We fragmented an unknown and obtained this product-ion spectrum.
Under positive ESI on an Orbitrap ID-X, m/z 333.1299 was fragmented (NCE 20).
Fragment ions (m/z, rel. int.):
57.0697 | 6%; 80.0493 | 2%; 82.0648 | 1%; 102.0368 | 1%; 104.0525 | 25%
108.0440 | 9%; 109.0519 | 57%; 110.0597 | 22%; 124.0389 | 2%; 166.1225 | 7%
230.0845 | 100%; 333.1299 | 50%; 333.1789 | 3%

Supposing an [M+H]+ ion, M works out to 333.1299 - 1.0073 = 332.1226 Da.
Accurate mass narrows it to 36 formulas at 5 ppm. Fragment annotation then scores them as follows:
C14H24N2O3S2 -0.6 ppm, 100%
C12H18F2N6OS -1.4 ppm, 99%
C14H19ClF2N4O +3.2 ppm, 88%
C13H19F2N4O2P +3.8 ppm, 89%
The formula C14H24N2O3S2 best accounts for the observed fragments, at -0.6 ppm and RDBE 4.
The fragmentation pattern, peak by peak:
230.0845 C10H16NO3S+, loss of C4H9NS
166.1225 C10H16NO+, loss of C4H9NO2S2
110.0597 C6H8NO+, loss of C8H17NO2S2
109.0519 C6H7NO+, loss of C8H18NO2S2
108.0440 C6H6NO+, loss of C8H19NO2S2
104.0525 C4H10NS+, loss of C10H15NO3S
57.0697 C4H9+, loss of C10H16N2O3S2; butyl cation
Putative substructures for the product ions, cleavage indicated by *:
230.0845 *C(CNS(=O)(=O)CC(C)C)c1ccoc1
110.0597 *NCC(*)c1ccoc1
109.0519 *NCC(*)c1ccoc1
108.0440 *NCC(*)c1ccoc1
Structure: CC(C)CS(=O)(=O)NCC(c1ccoc1)N1CCSCC1 (C14H24N2O3S2).
